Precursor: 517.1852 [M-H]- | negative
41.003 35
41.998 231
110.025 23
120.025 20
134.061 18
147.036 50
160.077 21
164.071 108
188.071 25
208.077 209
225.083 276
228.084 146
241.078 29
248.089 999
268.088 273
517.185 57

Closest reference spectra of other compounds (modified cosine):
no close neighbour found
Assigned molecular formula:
C26H26F4N4O3
Determine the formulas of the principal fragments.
228.084 C11H12F2NO2-; 225.083 C14H10FN2-; 208.077 C11H11FNO2-; 164.071 C9H10NO2-; 41.998 CNO-
Which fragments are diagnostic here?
41.998 = cyanate
How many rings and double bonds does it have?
14
Which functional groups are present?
amide, lactam, benzene ring, trifluoromethyl, aryl fluoride
Connectivity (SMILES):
NC(=O)C(CC1CC1)C(CCC(F)(F)F)C(=O)NC1N=C(c2ccccc2)c2cccc(F)c2NC1=O
MS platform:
Orbitrap ID-X, MSn scans merged into one pseudo-MS2
Energy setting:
merged NCE 20/30/40/60
